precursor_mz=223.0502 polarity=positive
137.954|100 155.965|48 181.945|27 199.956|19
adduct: [M+H-H2O]+
neutral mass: 240.0535
candidate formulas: C13H8N2O3 (0.0 ppm), C10H12ClF3O (+2.5 ppm), C8H9ClN6O (+3.5 ppm), C7H14Cl2N4O (-4.1 ppm), C10H9FN2O4 (-4.8 ppm); 11 CHNOPSFCl formulas within 5 ppm
formula: C13H8N2O3
instrument: Orbitrap ID-X
collision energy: NCE 20%
